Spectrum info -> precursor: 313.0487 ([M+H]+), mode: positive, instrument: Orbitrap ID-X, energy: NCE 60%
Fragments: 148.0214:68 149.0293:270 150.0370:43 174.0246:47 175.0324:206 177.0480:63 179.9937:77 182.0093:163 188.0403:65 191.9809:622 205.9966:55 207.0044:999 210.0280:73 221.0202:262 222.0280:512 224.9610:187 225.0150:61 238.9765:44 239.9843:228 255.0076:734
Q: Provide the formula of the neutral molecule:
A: C13H16N2OS3
Q: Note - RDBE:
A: 7
Q: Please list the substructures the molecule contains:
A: thioether, thiophene, pyrimidine
Q: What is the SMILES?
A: CSc1nc(SC)c2c3c(sc2n1)COC(C)(C)C3
